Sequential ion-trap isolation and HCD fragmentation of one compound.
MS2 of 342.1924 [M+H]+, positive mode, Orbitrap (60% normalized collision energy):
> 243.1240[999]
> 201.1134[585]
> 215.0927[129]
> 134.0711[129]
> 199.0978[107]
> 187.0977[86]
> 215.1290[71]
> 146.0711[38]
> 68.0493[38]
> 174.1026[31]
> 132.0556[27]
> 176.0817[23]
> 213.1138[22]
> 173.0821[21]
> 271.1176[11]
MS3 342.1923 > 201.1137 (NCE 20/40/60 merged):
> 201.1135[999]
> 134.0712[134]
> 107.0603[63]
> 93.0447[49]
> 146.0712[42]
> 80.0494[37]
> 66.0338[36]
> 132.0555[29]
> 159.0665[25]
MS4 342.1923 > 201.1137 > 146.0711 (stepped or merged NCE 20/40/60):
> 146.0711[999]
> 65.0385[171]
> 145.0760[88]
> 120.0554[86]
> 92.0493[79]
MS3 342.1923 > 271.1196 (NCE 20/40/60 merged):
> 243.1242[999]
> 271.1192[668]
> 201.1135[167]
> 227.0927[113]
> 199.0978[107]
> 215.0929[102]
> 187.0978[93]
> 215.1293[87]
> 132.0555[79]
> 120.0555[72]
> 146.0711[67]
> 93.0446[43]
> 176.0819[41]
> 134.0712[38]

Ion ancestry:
C18H24N5O2+ -(C7H11NO2)-> C11H13N4+ -(C3H5N)-> C8H8N3+
C18H24N5O2+ -(C4H9N)-> C14H15N4O2+
Formula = C18H23N5O2
Smiles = C1CCCN1C(=O)C1CN(c2nccn3nc(C4CC4)cc23)CCO1
